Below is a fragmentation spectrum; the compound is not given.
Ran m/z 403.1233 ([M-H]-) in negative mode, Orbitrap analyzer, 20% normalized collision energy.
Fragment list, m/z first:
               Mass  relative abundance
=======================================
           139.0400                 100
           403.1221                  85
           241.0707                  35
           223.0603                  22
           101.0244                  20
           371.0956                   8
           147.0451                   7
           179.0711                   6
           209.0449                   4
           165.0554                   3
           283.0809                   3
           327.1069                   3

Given [M-H]-, one obtains M = 403.1233 + 1.0073 = 404.1306 Da.
84 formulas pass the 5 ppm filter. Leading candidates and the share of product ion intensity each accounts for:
C14H16N10O5 +0.2 ppm, 100%
C18H25FO7S +0.2 ppm, 100%
C16H19F3N4O5 -0.4 ppm, 100%
C14H24N6O4S2 +1.3 ppm, 100%
C17H24O11 -3.2 ppm, 100%
Tied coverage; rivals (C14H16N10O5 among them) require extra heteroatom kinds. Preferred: C17H24O11, -3.2 ppm, RDBE 6.
Peak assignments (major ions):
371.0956 C16H19O10-, loss of methanol (CH4O)
241.0707 C11H13O6-, loss of an anhydrohexose (C6H10O5)
223.0603 C11H11O5-, loss of a hexose (C6H12O6)
209.0449 C10H9O5-, loss of C7H14O6
179.0711 C10H11O3-, loss of C7H12O8
165.0554 C9H9O3-, loss of C8H14O8
147.0451 C9H7O2-, loss of C8H16O9
139.0400 C7H7O3-, loss of C10H16O8
101.0244 C4H5O3-, loss of C13H18O8
Interpreted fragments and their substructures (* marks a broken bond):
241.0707 *OC1OC=C(C(=O)OC)C2CCC(C(=O)O)C12
223.0603 *C1OC=C(C(=O)OC)C2CCC(C(=O)O)C12
179.0711 *C1CCC2C(C(=O)OC)=COC(*)C12
165.0554 *C1=COC(*)C2C(C(=O)O)CCC12
Biosynthetic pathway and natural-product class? Terpenoids > Monoterpenoids
The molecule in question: 11-Methylforsythide (C17H24O11), SMILES COC(=O)C1=COC(OC2OC(CO)C(O)C(O)C2O)C2C(C(=O)O)CCC12.
